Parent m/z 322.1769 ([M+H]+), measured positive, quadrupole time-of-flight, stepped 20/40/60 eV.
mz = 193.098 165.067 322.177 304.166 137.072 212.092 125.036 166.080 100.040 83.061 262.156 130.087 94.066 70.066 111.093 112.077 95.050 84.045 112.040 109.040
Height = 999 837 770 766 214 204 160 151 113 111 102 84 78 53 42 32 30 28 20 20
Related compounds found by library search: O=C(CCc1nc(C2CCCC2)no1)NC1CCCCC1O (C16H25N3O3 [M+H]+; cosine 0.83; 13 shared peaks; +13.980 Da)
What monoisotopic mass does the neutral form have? 321.1689
Empirical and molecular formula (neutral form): C16H23N3O4
Annotated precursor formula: C16H24N3O4+
Neutral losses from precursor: H2O (water) to 304.166
Structure, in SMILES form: O=C(O)CC1CCCN1C(=O)CCc1nc(C2CCCC2)no1
Assigned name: 2-{1-[3-(3-cyclopentyl-1,2,4-oxadiazol-5-yl)propanoyl]pyrrolidin-2-yl}acetic acid
